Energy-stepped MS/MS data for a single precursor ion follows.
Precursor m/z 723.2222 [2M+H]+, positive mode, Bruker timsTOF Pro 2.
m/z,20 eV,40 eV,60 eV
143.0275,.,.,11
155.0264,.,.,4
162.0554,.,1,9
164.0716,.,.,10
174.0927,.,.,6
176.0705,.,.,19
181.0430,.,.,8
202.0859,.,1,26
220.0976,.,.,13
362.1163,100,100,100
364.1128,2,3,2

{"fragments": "362.1163 C19H21ClNO4+; 220.0976 C12H14NO3+; 202.0859 C12H12NO2+; 176.0705 C10H10NO2+; 164.0716 C9H10NO2+; 143.0275 C7H8ClO+", "formula": "C19H20ClNO4", "smiles": "Cc1ccc(Cl)c(OCC(O)COc2ccc3c(c2)CCC(=O)N3)c1"}
